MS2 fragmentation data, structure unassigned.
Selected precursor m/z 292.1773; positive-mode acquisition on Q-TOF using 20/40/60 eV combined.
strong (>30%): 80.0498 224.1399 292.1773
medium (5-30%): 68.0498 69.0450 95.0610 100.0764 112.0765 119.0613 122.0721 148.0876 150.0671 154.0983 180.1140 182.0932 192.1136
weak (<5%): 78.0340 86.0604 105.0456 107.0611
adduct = [M+H]+
formula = C14H21N5O2
name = 5-{[(4R)-2-(1H-imidazol-2-yl)-4-methoxypyrrolidin-1-yl]methyl}-3-(propan-2-yl)-1,2,4-oxadiazole
smiles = COC1CC(c2ncc[nH]2)N(Cc2nc(C(C)C)no2)C1
